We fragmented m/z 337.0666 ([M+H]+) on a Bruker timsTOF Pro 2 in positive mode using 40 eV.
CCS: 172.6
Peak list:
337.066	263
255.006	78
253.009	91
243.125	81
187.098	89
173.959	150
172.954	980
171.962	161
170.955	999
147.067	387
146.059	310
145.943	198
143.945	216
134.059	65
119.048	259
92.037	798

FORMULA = C14H17BrN4O
NAME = 4-{6-bromo-[1,2,4]triazolo[4,3-a]pyridin-3-yl}-2-cyclopropyl-6-methylmorpholine
SMILES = CC1CN(c2nnc3ccc(Br)cn23)CC(C2CC2)O1
